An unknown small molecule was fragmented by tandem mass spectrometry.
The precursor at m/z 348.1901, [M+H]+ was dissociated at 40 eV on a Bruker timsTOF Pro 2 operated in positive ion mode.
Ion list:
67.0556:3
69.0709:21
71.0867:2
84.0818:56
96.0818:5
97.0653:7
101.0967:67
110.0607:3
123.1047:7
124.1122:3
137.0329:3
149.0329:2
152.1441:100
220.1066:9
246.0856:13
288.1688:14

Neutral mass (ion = [M+H]+): 348.1901 - 1.0073 = 347.1828 Da.
Formula: C16H24F3N3O2, +2.2 ppm, RDBE 5 (one of 37 candidates at 10 ppm).
Reading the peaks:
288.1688 C14H21F3N3+, loss of C2H4O2
246.0856 C10H11F3N3O+, loss of C6H14O
220.1066 C9H13F3N3+, loss of C7H12O2
152.1441 C10H18N+, loss of C6H7F3N2O2
101.0967 C6H13O+, loss of C10H12F3N3O
84.0818 C5H10N+, loss of C11H15F3N2O2; tetrahydropyridinium (piperidine type)
69.0709 C5H9+, loss of C11H16F3N3O2
Give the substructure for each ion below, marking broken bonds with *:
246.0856 *C(=O)N1CCCC(n2ccc(C(F)(F)F)n2)C1
220.1066 *N1CCCC(n2ccc(C(F)(F)F)n2)C1
101.0967 *C(OC)C(C)CC
84.0818 *C1CCCN(*)C1
Match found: C16H24F3N3O2 / CCC(C)C(OC)C(=O)N1CCCC(n2ccc(C(F)(F)F)n2)C1
